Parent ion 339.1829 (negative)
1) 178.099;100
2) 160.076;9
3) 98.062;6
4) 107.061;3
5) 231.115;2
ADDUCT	[M-H]-
CANDIDATE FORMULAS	C19H24N4O2 (+0.7 ppm), C16H25FN4O3 (-2.6 ppm), C18H29ClN2O2 (-4.6 ppm); 37 CHNOPSFCl formulas within 10 ppm
FORMULA	C19H24N4O2
SMILES	Cc1ccc(NC(=O)CN(C)CCC(=O)Nc2ccccc2C)nc1
INSTRUMENT	Bruker timsTOF Pro 2
COLLISION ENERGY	20 eV
CCS	184.7
